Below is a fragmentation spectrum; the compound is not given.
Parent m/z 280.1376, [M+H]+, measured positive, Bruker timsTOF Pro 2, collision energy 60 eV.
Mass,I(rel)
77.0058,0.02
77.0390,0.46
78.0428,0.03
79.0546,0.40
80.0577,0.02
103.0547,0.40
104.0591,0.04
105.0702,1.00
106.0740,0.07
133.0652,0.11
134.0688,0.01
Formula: C15H21NO2S
Smiles: Cc1cccc(C(=O)N2CCS(=O)C(C)(C)C2)c1C
